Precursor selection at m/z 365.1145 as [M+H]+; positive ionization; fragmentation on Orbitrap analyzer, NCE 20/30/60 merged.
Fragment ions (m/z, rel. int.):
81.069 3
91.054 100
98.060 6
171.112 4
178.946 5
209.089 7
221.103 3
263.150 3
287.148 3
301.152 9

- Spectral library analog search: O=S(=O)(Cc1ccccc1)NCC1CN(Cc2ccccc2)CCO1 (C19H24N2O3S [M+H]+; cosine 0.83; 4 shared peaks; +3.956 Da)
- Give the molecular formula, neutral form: C15H19F3N2O3S
- Any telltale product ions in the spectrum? 91.054 = benzyl/tropylium
- Compound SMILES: O=C(CCC(F)(F)F)N1CCN(S(=O)(=O)Cc2ccccc2)CC1
